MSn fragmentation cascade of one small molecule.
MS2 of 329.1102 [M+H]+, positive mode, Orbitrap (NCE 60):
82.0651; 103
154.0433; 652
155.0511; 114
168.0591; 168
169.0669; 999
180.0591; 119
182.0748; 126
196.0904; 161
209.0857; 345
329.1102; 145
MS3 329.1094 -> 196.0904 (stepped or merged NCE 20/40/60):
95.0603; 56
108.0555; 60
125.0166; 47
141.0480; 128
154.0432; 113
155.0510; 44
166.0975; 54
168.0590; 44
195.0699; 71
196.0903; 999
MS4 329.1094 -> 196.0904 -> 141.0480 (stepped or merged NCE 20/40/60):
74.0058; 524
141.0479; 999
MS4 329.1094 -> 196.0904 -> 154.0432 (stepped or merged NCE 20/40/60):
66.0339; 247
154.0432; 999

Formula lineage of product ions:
C13H21N4O2S2+ -(C4H7NO2S)-> C9H14N3S+ -(C3H5N)-> C6H9N2S+
C13H21N4O2S2+ -(C4H7NO2S)-> C9H14N3S+ -(C3H6)-> C6H8N3S+
{"formula": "C13H20N4O2S2", "smiles": "C1CN(S(=O)(=O)C2CC2)CCCN1c1ccnc(SC)n1"}
